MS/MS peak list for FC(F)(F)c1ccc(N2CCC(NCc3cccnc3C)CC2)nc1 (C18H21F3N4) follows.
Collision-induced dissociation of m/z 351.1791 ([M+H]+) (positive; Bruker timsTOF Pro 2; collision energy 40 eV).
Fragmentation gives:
<peaks>
229.095 [20%] (C11H12F3N2+)
209.089 [5%] (C11H11F2N2+)
201.064 [15%] (C9H8F3N2+)
175.048 [70%] (C7H6F3N2+)
128.031 [4%] (C6H4F2N+)
108.081 [31%] (C7H10N+)
106.065 [100%] (C7H8N+)
93.058 [4%]
79.055 [5%] (C6H7+)
77.039 [5%] (C6H5+)
</peaks>
CCS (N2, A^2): 177.7
